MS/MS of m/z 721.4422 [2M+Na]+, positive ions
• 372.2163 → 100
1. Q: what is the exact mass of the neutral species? 349.2253
2. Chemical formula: C20H31NO4
3. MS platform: Bruker timsTOF Pro 2
4. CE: 20 eV
5. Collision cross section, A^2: 265.6
